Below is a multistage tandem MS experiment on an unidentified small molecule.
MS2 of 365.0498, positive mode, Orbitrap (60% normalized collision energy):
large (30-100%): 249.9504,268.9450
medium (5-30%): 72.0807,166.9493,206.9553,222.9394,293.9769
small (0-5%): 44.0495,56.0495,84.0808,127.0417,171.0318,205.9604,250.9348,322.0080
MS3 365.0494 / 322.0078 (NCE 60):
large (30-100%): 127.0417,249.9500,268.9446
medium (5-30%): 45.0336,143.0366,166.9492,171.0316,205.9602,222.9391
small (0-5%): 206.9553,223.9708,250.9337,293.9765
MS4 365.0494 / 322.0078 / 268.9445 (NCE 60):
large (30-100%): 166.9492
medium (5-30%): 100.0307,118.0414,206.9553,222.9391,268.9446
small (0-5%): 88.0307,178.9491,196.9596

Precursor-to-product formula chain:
C16H18BrN2O3+, minus C2H5N gives C14H13BrNO3+
Adduct	[M+H]+
Formula	C16H17BrN2O3
Smiles	CCN1CCN(C(=O)c2cc3cc(Br)ccc3oc2=O)CC1
